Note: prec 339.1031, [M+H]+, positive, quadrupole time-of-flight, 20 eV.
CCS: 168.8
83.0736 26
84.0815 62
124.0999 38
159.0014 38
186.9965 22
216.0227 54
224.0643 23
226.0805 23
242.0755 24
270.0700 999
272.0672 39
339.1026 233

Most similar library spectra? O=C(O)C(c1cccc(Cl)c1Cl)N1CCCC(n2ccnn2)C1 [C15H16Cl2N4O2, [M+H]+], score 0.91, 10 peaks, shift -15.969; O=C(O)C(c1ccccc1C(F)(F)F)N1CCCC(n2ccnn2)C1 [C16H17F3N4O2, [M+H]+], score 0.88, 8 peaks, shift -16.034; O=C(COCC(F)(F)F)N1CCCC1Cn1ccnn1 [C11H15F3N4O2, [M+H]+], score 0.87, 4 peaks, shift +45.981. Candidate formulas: C15H16ClFN4O2 (+3.7 ppm), C13H18N6OS2 (-7.5 ppm), C12H17ClF6N2 (-7.8 ppm); 93 CHNOPSFCl formulas within 10 ppm. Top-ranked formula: C15H16ClFN4O2. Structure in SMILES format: O=C(O)C(c1c(F)cccc1Cl)N1CCCC(n2ccnn2)C1. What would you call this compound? 2-(2-chloro-6-fluorophenyl)-2-[3-(1H-1,2,3-triazol-1-yl)piperidin-1-yl]acetic acid.
